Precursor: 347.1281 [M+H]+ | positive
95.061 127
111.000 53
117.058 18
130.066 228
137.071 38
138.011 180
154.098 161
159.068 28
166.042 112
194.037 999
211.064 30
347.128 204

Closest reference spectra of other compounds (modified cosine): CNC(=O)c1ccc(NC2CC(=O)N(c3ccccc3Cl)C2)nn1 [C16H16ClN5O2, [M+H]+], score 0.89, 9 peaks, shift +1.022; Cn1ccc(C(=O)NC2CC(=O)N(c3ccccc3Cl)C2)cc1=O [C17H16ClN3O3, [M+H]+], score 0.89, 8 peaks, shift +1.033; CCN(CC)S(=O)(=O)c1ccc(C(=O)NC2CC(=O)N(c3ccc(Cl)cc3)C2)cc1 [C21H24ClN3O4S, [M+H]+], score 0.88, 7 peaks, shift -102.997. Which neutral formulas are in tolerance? C16H24Cl2N2O2 (-1.9 ppm), C19H19FO5 (-2.4 ppm), C10H18F4N6OS (+2.7 ppm), C11H21ClF2N4O4 (-3.2 ppm), C17H19ClN4O2 (+3.4 ppm); 87 CHNOPSFCl formulas within 10 ppm. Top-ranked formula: C17H19ClN4O2. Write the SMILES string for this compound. Cn1cc(CCC(=O)NC2CC(=O)N(c3ccccc3Cl)C2)cn1. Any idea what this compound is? N-[1-(2-chlorophenyl)-5-oxopyrrolidin-3-yl]-3-(1-methyl-1H-pyrazol-4-yl)propanamide. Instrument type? Bruker timsTOF Pro 2. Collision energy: 20/40/60 eV combined.
